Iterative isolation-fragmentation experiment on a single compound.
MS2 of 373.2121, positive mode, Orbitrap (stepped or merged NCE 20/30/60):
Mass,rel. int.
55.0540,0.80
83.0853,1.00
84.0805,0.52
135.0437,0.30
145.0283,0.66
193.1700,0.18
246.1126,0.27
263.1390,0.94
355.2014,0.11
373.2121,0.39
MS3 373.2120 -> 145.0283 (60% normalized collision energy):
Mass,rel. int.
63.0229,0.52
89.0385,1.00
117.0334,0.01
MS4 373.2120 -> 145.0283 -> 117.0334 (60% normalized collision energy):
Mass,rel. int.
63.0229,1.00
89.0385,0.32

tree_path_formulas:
C21H29N2O4+ -(C12H24N2O2)-> C9H5O2+ -(CO)-> C8H5O+
{"adduct": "[M+H]+", "formula": "C21H28N2O4", "smiles": "C1(NC(=O)C2CCCCC2)CCN(C(=O)Cc2ccc(C(=O)O)cc2)CC1"}
